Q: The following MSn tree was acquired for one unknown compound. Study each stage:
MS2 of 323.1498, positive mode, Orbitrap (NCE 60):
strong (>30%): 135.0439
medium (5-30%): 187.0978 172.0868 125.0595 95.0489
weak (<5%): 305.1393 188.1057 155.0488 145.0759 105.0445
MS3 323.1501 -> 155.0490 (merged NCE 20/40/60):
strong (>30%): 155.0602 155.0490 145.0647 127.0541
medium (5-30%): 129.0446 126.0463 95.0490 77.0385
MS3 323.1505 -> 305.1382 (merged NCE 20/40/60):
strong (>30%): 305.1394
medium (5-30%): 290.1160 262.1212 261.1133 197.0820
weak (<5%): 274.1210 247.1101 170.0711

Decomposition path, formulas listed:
C18H19N4O2+ -(H2O)-> C18H17N4O+
The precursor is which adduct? [M+H]+. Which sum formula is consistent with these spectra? C18H18N4O2. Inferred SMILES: COc1ccc(C(=O)NCc2cncc(-c3cnn(C)c3)c2)cc1.
